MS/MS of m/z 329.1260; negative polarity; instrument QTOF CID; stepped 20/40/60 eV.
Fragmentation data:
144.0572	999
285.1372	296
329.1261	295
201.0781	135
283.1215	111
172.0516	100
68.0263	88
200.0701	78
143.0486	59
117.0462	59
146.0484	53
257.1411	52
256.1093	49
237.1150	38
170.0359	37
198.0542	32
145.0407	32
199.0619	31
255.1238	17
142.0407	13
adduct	[M-H]-
candidate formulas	C13H27FO4S2 (-0.6 ppm), C16H18N4O4 (+1.4 ppm), C12H22F3N2O3P (+3.8 ppm), C16H21ClF2N2O (+6.8 ppm), C12H14N10O2 (+9.6 ppm); 55 CHNOPSFCl formulas within 10 ppm
formula	C16H18N4O4
smiles	O=C(O)CN(C(=O)c1ccc(-n2cncn2)cc1)C1CCOCC1
name	2-[N-(oxan-4-yl)-1-[4-(1H-1,2,4-triazol-1-yl)phenyl]formamido]acetic acid
